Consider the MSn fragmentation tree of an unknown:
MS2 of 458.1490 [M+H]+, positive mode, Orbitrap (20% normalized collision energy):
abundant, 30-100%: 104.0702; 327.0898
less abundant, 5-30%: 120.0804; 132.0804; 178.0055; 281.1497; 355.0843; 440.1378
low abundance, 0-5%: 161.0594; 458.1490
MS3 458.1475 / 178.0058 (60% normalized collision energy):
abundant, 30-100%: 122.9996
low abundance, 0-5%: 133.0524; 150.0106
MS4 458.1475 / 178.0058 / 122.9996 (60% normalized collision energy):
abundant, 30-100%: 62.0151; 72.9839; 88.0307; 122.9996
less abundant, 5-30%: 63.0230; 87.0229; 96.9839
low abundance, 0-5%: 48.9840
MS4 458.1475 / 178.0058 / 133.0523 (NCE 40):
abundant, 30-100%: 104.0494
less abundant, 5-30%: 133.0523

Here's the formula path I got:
C23H25ClN3O5+, minus C14H20N2O4 gives C9H5ClNO+, minus C2HNO gives C7H4Cl+
Question: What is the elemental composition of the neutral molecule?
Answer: C23H24ClN3O5
Question: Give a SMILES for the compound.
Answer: O=C(NC(Cc1ccccc1)C(O)C(=O)N1CC(O)C(O)C1)c1cc2cc(Cl)ccc2[nH]1
Question: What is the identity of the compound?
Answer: Ingliforib
